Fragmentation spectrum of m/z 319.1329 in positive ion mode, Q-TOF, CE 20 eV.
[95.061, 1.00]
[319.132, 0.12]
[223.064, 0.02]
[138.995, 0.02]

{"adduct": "[M+H]+", "formula": "C16H19ClN4O", "rdbe": "9", "groups": "amide, tertiary amine, benzene ring, piperazine, pyrazole, aryl chloride", "name": "1-(4-chlorobenzoyl)-4-[(1-methyl-1H-pyrazol-5-yl)methyl]piperazine", "smiles": "Cn1nccc1CN1CCN(C(=O)c2ccc(Cl)cc2)CC1"}
